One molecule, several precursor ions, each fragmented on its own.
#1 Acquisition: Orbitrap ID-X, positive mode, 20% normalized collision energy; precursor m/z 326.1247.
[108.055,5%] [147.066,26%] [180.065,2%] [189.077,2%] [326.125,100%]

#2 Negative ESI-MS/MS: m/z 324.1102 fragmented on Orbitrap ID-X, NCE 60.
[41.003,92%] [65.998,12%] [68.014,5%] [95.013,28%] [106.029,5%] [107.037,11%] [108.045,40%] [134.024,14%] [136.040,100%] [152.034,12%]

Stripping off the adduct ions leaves 325.1174 from 326.1247 as [M+H]+, 325.1175 from 324.1102 as [M-H]-.
Q: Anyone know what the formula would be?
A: C16H15N5O3
Q: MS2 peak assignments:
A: from the [M-H]- precursor, 68.014 C3H2NO-; 65.998 C3NO-; 41.003 C2HO-
Q: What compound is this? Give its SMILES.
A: O=C(CCNc1cnc2cnccn12)Nc1ccc2c(c1)OCO2
Q: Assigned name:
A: N-(2H-1,3-BENZODIOXOL-5-YL)-3-({IMIDAZO[1,2-A]PYRAZIN-3-YL}AMINO)PROPANAMIDE
